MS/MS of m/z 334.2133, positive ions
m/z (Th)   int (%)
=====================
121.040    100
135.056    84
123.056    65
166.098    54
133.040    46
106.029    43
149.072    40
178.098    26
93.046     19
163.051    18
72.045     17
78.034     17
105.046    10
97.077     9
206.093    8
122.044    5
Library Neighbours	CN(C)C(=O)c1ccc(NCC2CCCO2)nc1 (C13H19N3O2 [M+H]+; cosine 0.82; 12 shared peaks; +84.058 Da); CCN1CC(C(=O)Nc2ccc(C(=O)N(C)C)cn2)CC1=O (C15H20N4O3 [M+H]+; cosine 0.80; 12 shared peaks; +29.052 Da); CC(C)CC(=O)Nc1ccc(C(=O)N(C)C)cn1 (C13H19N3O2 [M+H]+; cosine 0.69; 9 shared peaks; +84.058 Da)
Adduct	[M+H]+
Formula	C18H27N3O3
Smiles	O(CC(=O)Nc1ccc(C(=O)N(C)C)cn1)C1CCCCC1CC
Instrument	Bruker timsTOF Pro 2
Collision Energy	60 eV
Ccs	189.9
